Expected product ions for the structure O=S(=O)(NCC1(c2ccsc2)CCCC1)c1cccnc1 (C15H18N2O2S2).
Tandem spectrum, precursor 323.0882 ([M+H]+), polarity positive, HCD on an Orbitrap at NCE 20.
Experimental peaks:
"mass","RA","label"
"323.0882","100","C15H19N2O2S2+"
"97.0105","68","C5H5S+"
"165.0732","55","C10H13S+"
"159.0222","29","C5H7N2O2S+"
"171.0223","13","C6H7N2O2S+"
"81.0698","10","C6H9+"
"180.0842","4","C10H14NS+"
